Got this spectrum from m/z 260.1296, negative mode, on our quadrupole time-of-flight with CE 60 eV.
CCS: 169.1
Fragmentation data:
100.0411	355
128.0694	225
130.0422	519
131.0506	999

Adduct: [M-H]-
Neutral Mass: 261.1365
Precursor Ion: C15H18NO3-
Fragments: 131.0506 C9H7O-; 130.0422 C9H6O-; 100.0411 C4H6NO2-
Formula: C15H19NO3
Smiles: Cc1ccc(CC(=O)N(CC(=O)O)C2CCC2)cc1
